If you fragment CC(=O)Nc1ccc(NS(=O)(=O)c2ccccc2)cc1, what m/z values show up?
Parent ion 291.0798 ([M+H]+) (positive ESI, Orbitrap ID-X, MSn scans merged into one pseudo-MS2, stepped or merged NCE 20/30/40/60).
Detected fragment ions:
'53.039': 0.231
'63.023': 0.043
'80.049': 0.544
'107.060': 1.000 (C6H7N2+)
'108.068': 0.044 (C6H8N2+)
'149.071': 0.398 (C8H9N2O+)
'150.079': 0.032 (C8H10N2O+)
'291.081': 0.057 (C14H15N2O3S+)
